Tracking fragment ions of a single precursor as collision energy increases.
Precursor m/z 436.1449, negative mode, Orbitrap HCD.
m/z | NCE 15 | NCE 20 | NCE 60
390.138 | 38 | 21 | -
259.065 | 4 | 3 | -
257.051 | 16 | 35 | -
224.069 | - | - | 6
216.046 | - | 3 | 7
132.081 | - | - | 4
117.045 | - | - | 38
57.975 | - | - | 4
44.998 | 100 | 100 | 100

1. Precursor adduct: [M+HCOO]-
2. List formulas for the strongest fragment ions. 390.138 C21H20N5OS-; 257.051 C12H9N4OS-
3. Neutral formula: C21H21N5OS
4. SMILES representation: O=C(CSc1nnc2n1CCN2c1ccccc1)N1CCCc2ccccc21
